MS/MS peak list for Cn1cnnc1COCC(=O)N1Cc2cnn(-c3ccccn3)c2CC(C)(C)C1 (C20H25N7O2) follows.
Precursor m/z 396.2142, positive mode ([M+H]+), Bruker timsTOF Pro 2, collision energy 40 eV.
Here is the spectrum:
abundant (over 30%):
154.062 [C6H8N3O2+], 96.056 [C4H6N3+]
less abundant (5 to 30%):
172.088 [C10H10N3+], 126.067 [C5H8N3O+]
low abundance (up to 5%):
226.135 [C14H16N3+]
CCS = 184.5
